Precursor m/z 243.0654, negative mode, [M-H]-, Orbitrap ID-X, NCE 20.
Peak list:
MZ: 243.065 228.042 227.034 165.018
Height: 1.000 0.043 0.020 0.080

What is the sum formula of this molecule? C14H12O4. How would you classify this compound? Benzenoids / Benzene and substituted derivatives. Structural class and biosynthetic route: Polyketides; Phloroglucinols. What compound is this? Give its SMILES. COc1cc(O)c(C(=O)c2ccccc2)c(O)c1. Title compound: Cotoin.
